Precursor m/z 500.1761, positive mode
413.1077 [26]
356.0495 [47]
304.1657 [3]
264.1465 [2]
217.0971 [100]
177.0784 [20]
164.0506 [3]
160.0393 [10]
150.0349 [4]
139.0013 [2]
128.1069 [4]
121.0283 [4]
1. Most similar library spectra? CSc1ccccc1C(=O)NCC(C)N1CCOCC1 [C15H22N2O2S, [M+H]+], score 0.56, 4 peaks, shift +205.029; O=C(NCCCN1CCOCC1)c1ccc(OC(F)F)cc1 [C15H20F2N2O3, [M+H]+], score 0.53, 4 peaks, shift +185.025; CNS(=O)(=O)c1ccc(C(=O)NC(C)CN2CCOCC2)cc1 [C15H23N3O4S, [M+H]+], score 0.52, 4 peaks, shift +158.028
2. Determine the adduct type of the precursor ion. [M+H]+
3. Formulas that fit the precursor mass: C20H31F2NO9S (+0.1 ppm), C24H26FN5O4S (-0.3 ppm), C24H23F6N3O2 (-1.2 ppm), C13H35Cl2N9O3S2 (+1.4 ppm); 177 CHNOPSFCl formulas within 5 ppm
4. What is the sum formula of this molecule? C24H26FN5O4S
5. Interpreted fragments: 413.1077 C20H18FN4O3S+, 356.0495 C17H11FN3O3S+, 217.0971 C12H13N2O2+, 160.0393 C9H6NO2+, 121.0283 C7H5O2+
6. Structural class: Benzene and substituted derivatives / Anilides
7. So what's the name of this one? N-(2-FLUOROPHENYL)-5-[(4-{[3-(MORPHOLIN-4-YL)PROPYL]CARBAMOYL}PHENOXY)METHYL]-1,3,4-THIADIAZOLE-2-CARBOXAMIDE
8. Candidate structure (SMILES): O=C(NCCCN1CCOCC1)c1ccc(OCc2nnc(C(=O)Nc3ccccc3F)s2)cc1
9. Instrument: Orbitrap ID-X
10. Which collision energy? NCE 45
